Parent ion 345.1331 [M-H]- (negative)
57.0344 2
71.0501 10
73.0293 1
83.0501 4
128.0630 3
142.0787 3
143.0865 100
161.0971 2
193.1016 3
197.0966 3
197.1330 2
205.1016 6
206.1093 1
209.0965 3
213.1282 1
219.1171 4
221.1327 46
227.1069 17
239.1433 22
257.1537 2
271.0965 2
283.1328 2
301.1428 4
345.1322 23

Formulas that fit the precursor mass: C16H14N10 (+0.2 ppm), C12H25ClF2N4OS (-0.5 ppm), C19H22O6 (-3.6 ppm), C15H18N6O4 (+4.1 ppm); 35 CHNOPSFCl formulas within 5 ppm. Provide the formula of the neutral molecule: C19H22O6. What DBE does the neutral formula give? 9. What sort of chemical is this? Lipids and lipid-like molecules > Prenol lipids > Diterpenoids. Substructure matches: carboxylic acid, lactone, alcohol. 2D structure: C=C1CC23CC1(O)CCC2C12C=CC(O)C(C)(C(=O)O1)C2C3C(=O)O. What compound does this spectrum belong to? Gibberellins. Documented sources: Prunus persica, Prunus davidiana and 23 more. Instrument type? Orbitrap ID-X, MSn scans merged into one pseudo-MS2. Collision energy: NCE 20/30/40/60 merged.
